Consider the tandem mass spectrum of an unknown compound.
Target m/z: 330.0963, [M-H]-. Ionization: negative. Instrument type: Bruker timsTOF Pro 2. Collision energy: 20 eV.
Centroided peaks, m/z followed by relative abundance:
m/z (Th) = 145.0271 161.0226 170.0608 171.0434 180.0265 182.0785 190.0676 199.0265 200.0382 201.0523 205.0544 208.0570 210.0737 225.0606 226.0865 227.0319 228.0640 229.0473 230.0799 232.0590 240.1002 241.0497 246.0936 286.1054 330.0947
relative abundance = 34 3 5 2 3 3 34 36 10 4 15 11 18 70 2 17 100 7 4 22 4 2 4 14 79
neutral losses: CO2 (carbon dioxide) to 286.1054
formula: C15H16F3NO4
smiles: C=CCOc1ccc(C(F)(F)F)cc1C(=O)N(CC)CC(=O)O
